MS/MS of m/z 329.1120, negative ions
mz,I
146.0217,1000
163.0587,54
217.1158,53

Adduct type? [M-H]-
Candidate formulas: C15H17F3N2O3 (+0.5 ppm), C10H15FN8O4 (-2.3 ppm), C18H19FN2OS (-2.8 ppm), C10H21ClF2N6S (-3.7 ppm), C13H22F3O4P (-4.6 ppm); 66 CHNOPSFCl formulas within 10 ppm
Formula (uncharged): C15H17F3N2O3
If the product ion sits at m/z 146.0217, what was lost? C9H13NO3
What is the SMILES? c1cncc(C(F)(F)F)c1C(=O)N1CCCC(CCC(=O)O)C1
MS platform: Bruker timsTOF Pro 2
Energy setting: 40 eV
CCS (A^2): 178.2
